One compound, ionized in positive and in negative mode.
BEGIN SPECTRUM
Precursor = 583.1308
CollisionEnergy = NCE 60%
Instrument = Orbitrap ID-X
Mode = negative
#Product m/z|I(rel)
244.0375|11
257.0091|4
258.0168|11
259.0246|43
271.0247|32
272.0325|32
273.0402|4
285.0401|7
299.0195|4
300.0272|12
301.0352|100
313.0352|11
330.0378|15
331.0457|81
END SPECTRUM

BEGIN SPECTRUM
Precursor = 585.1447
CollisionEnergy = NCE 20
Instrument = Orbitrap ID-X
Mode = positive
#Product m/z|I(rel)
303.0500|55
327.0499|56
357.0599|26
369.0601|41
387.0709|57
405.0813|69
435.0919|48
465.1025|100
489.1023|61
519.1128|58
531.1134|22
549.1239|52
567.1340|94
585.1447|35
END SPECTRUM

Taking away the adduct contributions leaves 584.1381 from 583.1308 as [M-H]-; 584.1374 from 585.1447 as [M+H]+.
FORMULA	C25H28O16
FRAGMENTS	from the [M-H]- precursor, 331.0457 C16H11O8-, 301.0352 C15H9O7-, 272.0325 C14H8O6-, 271.0247 C14H7O6-, 259.0246 C13H7O6-
CLASS	Organoheterocyclic compounds > Benzopyrans
NAME	Neomangiferin
SMILES	O=c1c2cc(OC3OC(CO)C(O)C(O)C3O)c(O)cc2oc2cc(O)c(C3OC(CO)C(O)C(O)C3O)c(O)c12
